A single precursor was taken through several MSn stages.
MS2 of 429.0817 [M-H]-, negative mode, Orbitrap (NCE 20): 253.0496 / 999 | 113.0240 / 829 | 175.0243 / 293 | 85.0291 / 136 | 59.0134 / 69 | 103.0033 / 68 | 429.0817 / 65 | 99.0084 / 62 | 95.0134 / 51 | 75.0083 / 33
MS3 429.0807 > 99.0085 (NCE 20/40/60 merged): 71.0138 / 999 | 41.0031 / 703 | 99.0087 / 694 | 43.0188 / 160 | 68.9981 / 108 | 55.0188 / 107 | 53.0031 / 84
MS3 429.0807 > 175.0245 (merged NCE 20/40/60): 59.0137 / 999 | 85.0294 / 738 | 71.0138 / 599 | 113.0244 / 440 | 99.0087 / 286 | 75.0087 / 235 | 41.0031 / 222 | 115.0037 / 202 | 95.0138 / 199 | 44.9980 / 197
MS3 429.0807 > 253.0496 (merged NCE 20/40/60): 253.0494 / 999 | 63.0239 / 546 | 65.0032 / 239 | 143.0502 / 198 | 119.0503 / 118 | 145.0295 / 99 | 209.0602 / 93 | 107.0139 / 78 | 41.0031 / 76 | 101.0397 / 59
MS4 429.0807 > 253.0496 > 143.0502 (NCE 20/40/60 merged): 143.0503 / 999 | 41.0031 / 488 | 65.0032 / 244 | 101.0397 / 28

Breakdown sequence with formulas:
C21H17O10- -(C17H14O7)-> C4H3O3-
C21H17O10- -(C15H10O4)-> C6H7O6-
C21H17O10- -(C6H8O6)-> C15H9O4-
Elemental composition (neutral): C21H18O10. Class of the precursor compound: Phenylpropanoids and polyketides > Flavonoids > Flavonoid glycosides. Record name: Chrysin 7-glucuronide. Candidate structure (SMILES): O=C(O)C1OC(Oc2cc(O)c3c(=O)cc(-c4ccccc4)oc3c2)C(O)C(O)C1O. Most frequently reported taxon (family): Lamiaceae.
